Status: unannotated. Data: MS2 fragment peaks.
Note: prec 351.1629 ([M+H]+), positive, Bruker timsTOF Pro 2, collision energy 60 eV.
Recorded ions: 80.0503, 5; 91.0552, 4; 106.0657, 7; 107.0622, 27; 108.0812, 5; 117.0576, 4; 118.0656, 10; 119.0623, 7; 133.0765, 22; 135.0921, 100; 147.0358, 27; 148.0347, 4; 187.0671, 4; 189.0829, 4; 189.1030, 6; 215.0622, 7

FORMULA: C20H19FN4O
SMILES: N#Cc1ccc(N2CCC(C(=O)N3CCCc4ncccc43)C2)c(F)c1
